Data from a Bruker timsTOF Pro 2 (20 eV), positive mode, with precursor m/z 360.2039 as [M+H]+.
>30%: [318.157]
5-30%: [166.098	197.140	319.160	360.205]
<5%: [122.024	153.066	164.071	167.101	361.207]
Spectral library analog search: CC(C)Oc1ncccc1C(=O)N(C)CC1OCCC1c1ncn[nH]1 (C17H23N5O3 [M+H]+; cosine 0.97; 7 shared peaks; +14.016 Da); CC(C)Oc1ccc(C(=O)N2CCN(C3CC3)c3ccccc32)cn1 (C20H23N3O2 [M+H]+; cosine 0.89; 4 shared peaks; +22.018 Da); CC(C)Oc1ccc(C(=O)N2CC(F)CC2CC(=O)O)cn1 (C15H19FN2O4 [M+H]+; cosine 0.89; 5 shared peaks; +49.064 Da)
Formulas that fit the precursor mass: C13H28F3N5OS (-0.1 ppm), C18H25N5O3 (+2.5 ppm), C18H33NO2S2 (+3.8 ppm), C13H31FN3O5P (-5.3 ppm), C16H24F3N5O (+9.3 ppm); 39 CHNOPSFCl formulas within 10 ppm
Composition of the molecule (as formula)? C18H25N5O3
Main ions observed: 318.157 C15H20N5O3+; 197.140 C9H17N4O+; 166.098 C8H12N3O+
What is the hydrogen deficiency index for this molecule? 9
Compound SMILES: Cc1n[nH]c(C2CCOC2CN(C)C(=O)c2cccnc2OC(C)C)n1
